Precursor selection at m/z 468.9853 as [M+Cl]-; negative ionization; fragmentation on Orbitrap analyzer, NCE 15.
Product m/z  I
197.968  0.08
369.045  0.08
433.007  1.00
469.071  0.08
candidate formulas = C11H17Cl2N4O8P (-0.5 ppm), C19H15ClN2O4S2 (-0.6 ppm), C15H19ClF3O3PS2 (+1.2 ppm), C18H12FN2O6PS (+4.9 ppm); 184 CHNOPSFCl formulas within 5 ppm
formula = C19H15ClN2O4S2
fragments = 433.007 C19H14ClN2O4S2-; 197.968 C7H4NO2S2-
smiles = O=C(O)CCCc1cc2cc(Cl)ccc2n1S(=O)(=O)c1ccc2ncsc2c1
name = Lanifibranor
